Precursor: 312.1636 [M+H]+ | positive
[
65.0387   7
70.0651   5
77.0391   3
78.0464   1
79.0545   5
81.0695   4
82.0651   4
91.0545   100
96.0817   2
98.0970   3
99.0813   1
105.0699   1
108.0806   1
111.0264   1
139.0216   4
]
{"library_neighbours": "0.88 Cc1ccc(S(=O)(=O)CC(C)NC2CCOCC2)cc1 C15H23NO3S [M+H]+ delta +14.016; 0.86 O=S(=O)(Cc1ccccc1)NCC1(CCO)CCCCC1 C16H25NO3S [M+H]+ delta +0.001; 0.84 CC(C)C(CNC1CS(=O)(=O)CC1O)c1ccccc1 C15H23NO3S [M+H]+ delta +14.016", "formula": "C16H25NO3S", "diagnostic_ions": "77.0391 = phenyl", "smiles": "Cc1ccc(S(=O)(=O)CC(C)NCC2(C)CCCO2)cc1", "name": "[1-(4-methylbenzenesulfonyl)propan-2-yl][(2-methyloxolan-2-yl)methyl]amine", "instrument": "Bruker timsTOF Pro 2", "collision_energy": "60 eV", "ccs": "175.4"}
